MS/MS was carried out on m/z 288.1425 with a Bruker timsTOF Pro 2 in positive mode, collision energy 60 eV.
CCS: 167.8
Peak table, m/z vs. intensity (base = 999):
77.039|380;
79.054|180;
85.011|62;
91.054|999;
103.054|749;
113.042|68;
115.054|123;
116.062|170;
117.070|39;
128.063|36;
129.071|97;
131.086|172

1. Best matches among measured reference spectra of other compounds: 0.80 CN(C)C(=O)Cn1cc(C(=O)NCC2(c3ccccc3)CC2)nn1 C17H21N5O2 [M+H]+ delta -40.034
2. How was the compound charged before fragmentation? [M+H-H2O]+
3. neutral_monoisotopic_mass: 305.1449
4. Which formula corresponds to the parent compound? C17H23NO2S
5. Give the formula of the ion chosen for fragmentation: C17H22NOS+
6. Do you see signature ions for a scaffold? 77.039 = phenyl
7. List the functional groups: amide; alcohol; thioether; benzene ring
8. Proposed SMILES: O=C(NCC1(O)CCSCC1)C1(c2ccccc2)CCC1
9. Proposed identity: N-[(4-hydroxythian-4-yl)methyl]-1-phenylcyclobutane-1-carboxamide
